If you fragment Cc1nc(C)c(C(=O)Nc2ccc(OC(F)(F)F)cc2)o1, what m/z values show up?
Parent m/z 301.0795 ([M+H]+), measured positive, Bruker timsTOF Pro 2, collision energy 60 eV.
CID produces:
68.0496 65
68.9950 171
70.0653 112
74.0149 39
75.0233 108
77.0392 36
89.0388 100
90.0470 192
95.0296 101
98.0604 999
101.0390 287
102.0460 161
117.0574 796
128.0501 182
129.0574 198
145.0528 93
149.0213 104
176.0315 234
188.0333 63
214.0488 66
Ion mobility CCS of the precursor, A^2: 172.1
